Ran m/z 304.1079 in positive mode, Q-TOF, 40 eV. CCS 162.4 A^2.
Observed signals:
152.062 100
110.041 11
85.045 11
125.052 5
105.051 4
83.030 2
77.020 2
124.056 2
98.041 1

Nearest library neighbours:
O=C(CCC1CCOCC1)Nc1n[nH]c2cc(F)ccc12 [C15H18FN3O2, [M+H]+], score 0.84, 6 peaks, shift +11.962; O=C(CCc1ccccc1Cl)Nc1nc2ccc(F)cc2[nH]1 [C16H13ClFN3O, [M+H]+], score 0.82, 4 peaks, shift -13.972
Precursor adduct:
[M+H]+
What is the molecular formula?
C13H13F4N3O
Label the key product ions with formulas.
105.051 C5H7F2+, 85.045 C5H6F+
Ring/double-bond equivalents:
7
Enter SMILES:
c1cc(F)cc2[nH]nc(NC(=O)CC(C)(C)C(F)(F)F)c12
